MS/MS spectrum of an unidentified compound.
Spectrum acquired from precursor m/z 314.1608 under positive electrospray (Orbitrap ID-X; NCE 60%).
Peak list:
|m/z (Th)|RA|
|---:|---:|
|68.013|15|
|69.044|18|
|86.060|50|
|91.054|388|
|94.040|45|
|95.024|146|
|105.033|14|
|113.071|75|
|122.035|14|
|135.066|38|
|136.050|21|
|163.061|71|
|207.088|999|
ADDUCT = [M+H]+
FORMULA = C16H19N5O2
NAME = 4-AMINO-N-BENZYL-2-(MORPHOLIN-4-YL)PYRIMIDINE-5-CARBOXAMIDE
SMILES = C1COCCN1c1ncc(C(=O)NCc2ccccc2)c(N)n1
